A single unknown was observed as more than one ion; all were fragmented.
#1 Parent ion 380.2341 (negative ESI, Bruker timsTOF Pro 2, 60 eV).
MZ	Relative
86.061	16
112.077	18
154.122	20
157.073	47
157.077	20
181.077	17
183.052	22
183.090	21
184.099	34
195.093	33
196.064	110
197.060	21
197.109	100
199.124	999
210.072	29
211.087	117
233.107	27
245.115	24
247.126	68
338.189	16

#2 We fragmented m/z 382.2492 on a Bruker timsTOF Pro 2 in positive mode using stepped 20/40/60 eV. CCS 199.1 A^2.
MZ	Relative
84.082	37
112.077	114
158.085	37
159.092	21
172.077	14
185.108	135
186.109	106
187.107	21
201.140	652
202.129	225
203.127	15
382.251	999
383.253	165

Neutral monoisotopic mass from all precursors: 381.2414 from 380.2341 as [M-H]-, 381.2419 from 382.2492 as [M+H]+.
1. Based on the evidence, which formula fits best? C23H31N3O2
2. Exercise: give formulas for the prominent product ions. from the [M+H]+ precursor, 201.140 C13H17N2+, 185.108 C12H13N2+, 158.085 C10H10N2+, 112.077 C6H10NO+, 84.082 C5H10N+
3. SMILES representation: Cc1nc2ccccc2c(NC(=O)C2CCN(C(=O)C(C)C)CC2)c1C(C)C
